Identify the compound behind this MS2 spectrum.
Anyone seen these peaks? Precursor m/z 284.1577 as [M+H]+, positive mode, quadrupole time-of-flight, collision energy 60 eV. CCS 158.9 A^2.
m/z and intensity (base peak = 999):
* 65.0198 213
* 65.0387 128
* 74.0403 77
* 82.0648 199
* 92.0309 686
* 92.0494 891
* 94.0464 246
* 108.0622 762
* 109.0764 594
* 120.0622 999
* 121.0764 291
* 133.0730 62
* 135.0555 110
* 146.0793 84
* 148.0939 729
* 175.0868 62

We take [M+H]+, so the intact neutral weighs 284.1577 - 1.0073 = 283.1504 Da.
How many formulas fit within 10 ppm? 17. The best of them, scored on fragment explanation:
C9H17N9O2 -0.3 ppm, 68%
C14H19F2N3O +2.8 ppm, 99%
C7H16F3N9 +8.3 ppm, 80%
Looks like C14H19F2N3O is the answer: fragments fit, +2.8 ppm, RDBE 6.
Fragment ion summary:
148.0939 C7H12F2N+, loss of C7H8N2O
121.0764 C7H9N2+, loss of C7H11F2NO
120.0622 C5H8F2N+, loss of C9H12N2O
109.0764 C6H9N2+, loss of C8H11F2NO
108.0622 C4H8F2N+, loss of C10H12N2O
94.0464 C3H6F2N+, loss of C11H14N2O
92.0494 C6H6N+, loss of C8H14F2N2O
92.0309 C3H4F2N+, loss of C11H16N2O
65.0198 C2H3F2+, loss of C12H17N3O
Likely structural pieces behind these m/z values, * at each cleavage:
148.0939 *C1CCCN(CC(F)F)C1
109.0764 *Nc1ccc(C)cn1
92.0494 *c1ccc(C)cn1
65.0198 *CC(F)F
Result: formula C14H19F2N3O, SMILES Cc1ccc(NC(=O)C2CCCN(CC(F)F)C2)nc1
